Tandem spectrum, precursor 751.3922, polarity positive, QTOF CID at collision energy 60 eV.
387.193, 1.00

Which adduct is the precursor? [2M+Na]+. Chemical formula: C20H24N6O.
